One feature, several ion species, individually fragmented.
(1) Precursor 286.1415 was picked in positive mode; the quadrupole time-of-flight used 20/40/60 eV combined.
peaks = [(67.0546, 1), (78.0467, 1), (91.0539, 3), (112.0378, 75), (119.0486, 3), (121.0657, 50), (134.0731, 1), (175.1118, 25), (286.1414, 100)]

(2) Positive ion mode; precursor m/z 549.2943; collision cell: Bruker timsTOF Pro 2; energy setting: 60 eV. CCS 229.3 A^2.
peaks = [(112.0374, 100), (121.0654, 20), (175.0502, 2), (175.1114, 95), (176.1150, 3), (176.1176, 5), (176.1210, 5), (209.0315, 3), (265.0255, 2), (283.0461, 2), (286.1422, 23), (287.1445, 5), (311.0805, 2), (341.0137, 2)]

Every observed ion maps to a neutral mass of 263.1523 from 286.1415 as [M+Na]+, 263.1525 from 549.2943 as [2M+Na]+.
{"formula": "C15H21NO3", "fragments": "from the [2M+Na]+ precursor, 286.1422 C15H21NNaO3+; 176.1210 C12H16O+; 175.1114 C12H15O+; 121.0654 C8H9O+; 112.0374 C3H7NNaO2+", "smiles": "COCC(=O)NC1(c2ccc(OC)cc2)CCCC1"}
